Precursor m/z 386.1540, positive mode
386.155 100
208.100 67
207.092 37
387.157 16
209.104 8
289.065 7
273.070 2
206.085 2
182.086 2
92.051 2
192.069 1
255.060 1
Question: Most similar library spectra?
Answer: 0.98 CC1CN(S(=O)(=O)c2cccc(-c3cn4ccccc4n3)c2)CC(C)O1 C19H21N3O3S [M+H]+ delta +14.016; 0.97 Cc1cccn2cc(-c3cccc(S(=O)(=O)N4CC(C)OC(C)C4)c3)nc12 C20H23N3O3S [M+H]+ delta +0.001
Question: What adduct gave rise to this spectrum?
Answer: [M+H]+
Question: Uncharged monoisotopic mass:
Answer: 385.1460
Question: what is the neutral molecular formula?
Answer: C20H23N3O3S
Question: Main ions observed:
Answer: 207.092 C14H11N2+
Question: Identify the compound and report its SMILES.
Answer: Cc1ccn2cc(-c3cccc(S(=O)(=O)N4CC(C)OC(C)C4)c3)nc2c1
Question: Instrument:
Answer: Bruker timsTOF Pro 2
Question: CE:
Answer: 20/40/60 eV combined
Question: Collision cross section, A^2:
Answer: 203.6
